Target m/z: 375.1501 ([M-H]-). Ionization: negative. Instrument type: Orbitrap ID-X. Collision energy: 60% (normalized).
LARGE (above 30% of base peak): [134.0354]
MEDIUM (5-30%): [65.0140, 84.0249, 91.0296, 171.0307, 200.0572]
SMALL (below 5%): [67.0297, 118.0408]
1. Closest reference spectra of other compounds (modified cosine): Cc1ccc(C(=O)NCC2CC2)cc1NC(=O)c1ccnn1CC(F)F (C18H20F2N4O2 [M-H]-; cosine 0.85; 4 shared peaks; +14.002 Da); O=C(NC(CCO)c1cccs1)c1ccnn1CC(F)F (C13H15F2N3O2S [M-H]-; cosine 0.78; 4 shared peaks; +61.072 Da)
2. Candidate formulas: C19H30Cl2O3 (+0.5 ppm), C16H18F2N8O (+0.6 ppm), C15H31ClF2N2S2 (-3.1 ppm), C17H29ClN2O3S (-3.6 ppm); 50 CHNOPSFCl formulas within 5 ppm
3. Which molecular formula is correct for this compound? C16H18F2N8O
4. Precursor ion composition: C16H17F2N8O-
5. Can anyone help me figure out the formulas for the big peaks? 200.0572 C9H6N5O-, 171.0307 C8H3N4O-, 134.0354 C6H4N3O-, 91.0296 C5H3N2-, 67.0297 C3H3N2-, 65.0140 C3HN2-
6. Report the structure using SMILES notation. O=C(Nc1cnn(Cc2nnc3n2CCCC3)c1)c1ccnn1CC(F)F
